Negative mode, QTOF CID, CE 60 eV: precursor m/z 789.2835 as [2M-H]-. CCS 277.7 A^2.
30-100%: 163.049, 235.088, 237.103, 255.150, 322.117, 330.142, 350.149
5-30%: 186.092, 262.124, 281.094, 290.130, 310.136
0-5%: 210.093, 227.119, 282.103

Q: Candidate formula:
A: C19H20F3N3O3
Q: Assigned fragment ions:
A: 350.149 C18H19F3N3O-, 186.092 C12H12NO-, 163.049 C6H6F3N2-
Q: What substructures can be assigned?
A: carboxylic acid, amide, benzene ring, piperidine, pyrazole, trifluoromethyl
Q: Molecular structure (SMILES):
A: CCn1ncc(C(=O)N2CCC(C(=O)O)(c3ccccc3)CC2)c1C(F)(F)F
